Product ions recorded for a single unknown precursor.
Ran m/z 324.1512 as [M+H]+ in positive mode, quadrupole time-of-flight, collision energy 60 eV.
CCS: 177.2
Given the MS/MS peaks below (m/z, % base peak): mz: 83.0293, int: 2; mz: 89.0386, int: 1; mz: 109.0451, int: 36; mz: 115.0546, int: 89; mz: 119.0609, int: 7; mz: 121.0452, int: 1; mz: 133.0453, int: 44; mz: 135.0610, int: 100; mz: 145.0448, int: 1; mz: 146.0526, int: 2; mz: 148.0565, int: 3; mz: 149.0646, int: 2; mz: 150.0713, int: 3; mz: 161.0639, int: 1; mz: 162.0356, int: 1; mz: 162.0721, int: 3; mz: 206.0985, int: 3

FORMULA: C19H18FN3O
SMILES: O=C(NCCn1cnc2ccccc21)C1(c2ccc(F)cc2)CC1
